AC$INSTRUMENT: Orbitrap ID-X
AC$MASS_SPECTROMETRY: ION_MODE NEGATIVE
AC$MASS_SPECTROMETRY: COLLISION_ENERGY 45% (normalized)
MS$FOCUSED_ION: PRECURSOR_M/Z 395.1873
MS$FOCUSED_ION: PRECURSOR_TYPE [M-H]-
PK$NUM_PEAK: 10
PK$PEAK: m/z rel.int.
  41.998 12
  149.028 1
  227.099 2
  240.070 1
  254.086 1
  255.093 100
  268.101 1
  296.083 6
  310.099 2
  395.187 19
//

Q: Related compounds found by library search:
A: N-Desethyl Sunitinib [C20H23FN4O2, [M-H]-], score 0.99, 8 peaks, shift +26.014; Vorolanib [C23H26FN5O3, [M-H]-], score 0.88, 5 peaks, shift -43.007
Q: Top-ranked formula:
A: C22H25FN4O2
Q: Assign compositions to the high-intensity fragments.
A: 41.998 CNO-
Q: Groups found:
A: amide, lactam, tertiary amine, benzene ring, pyrrolidine, aryl fluoride
Q: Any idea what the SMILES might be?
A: Cc1[nH]c(C=C2C(=O)Nc3ccc(F)cc32)c(C)c1C(=O)NCCN1CCCC1
Q: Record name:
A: Toceranib
